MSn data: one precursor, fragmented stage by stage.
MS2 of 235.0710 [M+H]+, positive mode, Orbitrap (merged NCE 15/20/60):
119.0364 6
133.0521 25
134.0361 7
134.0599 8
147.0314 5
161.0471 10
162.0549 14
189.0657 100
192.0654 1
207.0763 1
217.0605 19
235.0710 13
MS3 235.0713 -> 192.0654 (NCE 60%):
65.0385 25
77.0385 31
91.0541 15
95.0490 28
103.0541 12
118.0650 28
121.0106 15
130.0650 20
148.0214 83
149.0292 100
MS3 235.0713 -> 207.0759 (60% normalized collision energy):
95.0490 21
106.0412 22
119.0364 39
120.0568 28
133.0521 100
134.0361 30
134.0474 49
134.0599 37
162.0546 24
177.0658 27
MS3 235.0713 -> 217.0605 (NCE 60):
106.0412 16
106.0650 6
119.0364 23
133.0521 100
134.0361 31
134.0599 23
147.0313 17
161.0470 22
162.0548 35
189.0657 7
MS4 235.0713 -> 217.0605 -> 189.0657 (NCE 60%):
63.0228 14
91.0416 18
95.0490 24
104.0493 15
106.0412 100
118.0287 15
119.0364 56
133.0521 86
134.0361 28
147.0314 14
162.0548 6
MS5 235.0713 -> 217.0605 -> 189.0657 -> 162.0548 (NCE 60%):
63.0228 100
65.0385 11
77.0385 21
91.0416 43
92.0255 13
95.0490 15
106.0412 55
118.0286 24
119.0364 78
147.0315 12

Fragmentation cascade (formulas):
C11H11N2O4+ -(CHNO)-> C10H10NO3+
C11H11N2O4+ -(CO)-> C10H11N2O3+
C11H11N2O4+ -(H2O)-> C11H9N2O3+ -(CO)-> C10H9N2O2+ -(CHN)-> C9H8NO2+
{"formula": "C11H10N2O4", "smiles": "COc1ccc2cnn(CC(=O)O)c(=O)c2c1"}
